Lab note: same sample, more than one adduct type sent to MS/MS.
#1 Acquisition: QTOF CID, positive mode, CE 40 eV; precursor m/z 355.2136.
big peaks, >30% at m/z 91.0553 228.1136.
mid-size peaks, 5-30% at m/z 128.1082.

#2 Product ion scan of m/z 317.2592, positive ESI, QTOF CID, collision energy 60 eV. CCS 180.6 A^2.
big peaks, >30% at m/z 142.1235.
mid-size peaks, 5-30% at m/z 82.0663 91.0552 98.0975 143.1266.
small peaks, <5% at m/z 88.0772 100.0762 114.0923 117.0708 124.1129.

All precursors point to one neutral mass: 316.2504 from 355.2136 as [M+K]+; 316.2519 from 317.2592 as [M+H]+.
1. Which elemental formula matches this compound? C20H32N2O
2. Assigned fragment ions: from the [M+K]+ precursor, 228.1136 C13H19KN+, 128.1082 C7H14NO+, 91.0553 C7H7+
3. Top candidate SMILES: CC1(c2ccccc2)CCC(NCC2CCN(CCO)CC2)C1
